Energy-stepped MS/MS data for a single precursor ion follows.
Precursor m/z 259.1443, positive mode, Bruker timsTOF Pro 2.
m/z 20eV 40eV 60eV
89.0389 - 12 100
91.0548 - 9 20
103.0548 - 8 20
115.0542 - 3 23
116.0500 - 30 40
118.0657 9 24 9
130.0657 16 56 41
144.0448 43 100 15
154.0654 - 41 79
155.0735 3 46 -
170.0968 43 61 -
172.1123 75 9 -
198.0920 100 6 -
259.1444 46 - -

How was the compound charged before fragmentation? [M+H]+
Formula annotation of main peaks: 198.0920 C13H12NO+; 172.1123 C12H14N+; 170.0968 C12H12N+; 155.0735 C11H9N+; 154.0654 C11H8N+; 144.0448 C9H6NO+; 130.0657 C9H8N+; 118.0657 C8H8N+
Chemical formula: C15H18N2O2
Candidate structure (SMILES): O=C(NCCO)c1cc2ccccc2n1CC1CC1
